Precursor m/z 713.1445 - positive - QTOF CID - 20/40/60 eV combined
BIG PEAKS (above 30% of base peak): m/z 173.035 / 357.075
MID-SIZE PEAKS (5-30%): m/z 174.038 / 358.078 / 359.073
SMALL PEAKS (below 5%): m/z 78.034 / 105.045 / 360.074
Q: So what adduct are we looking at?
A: [2M+H]+
Q: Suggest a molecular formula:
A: C17H13ClN4O3
Q: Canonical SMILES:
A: O=C(Nc1ccc(Cl)c(C(=O)NC)c1)c1cnc2ccccn2c1=O
